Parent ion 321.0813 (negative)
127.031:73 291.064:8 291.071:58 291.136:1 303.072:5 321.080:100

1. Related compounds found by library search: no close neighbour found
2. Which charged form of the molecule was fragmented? [M-H]-
3. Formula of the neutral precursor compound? C16H16ClFN2O2
4. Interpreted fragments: 303.072 C16H13ClFN2O-, 291.071 C15H13ClFN2O-, 127.031 C5H4FN2O-
5. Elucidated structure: O=C(c1cc(F)c[nH]1)N1CC(CO)C(c2ccc(Cl)cc2)C1
6. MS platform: Bruker timsTOF Pro 2
7. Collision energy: 20 eV
8. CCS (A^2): 193.8
